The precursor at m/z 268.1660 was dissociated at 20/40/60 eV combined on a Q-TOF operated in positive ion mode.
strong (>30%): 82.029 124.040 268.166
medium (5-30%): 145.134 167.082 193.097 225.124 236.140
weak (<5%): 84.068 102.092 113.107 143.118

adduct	[M+H]+
fragments	236.140 C12H18N3O2+, 225.124 C11H17N2O3+, 193.097 C10H13N2O2+, 167.082 C8H11N2O2+, 145.134 C7H17N2O+, 124.040 C6H6NO2+, 113.107 C6H13N2+, 82.029 C4H4NO+
formula	C13H21N3O3
rdbe	5
smiles	COCCN1CCN(C(=O)c2c(C)noc2C)CC1
